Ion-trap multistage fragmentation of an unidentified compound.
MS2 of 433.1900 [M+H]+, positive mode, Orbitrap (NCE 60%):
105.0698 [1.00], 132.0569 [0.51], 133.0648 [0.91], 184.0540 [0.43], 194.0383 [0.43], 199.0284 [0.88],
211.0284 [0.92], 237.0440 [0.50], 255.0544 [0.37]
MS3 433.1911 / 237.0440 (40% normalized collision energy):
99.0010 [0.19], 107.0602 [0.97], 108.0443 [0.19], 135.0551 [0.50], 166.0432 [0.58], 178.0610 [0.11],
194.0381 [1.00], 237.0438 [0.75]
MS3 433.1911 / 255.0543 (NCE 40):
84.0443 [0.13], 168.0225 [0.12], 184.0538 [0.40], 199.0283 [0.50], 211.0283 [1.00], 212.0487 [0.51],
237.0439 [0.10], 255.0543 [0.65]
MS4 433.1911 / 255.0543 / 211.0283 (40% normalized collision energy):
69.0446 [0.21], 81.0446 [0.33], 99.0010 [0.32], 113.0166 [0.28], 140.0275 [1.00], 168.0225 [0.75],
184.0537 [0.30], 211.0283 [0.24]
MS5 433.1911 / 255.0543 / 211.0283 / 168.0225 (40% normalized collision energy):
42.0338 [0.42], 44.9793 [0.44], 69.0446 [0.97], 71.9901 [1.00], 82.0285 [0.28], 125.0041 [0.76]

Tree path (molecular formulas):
C21H29N4O4S+, minus C12H20O2 gives C9H9N4O2S+
C21H29N4O4S+, minus C12H18O gives C9H11N4O3S+, minus C2H4O gives C7H7N4O2S+, minus CHNO gives C6H6N3OS+
{"formula": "C21H28N4O4S", "smiles": "CCc1ccc(OCC(O)Cn2c(SC(C)CC)nc3c2c(=O)[nH]c(=O)n3C)cc1", "name": "8-butan-2-ylsulfanyl-7-[3-(4-ethylphenoxy)-2-hydroxypropyl]-3-methylpurine-2,6-dione"}
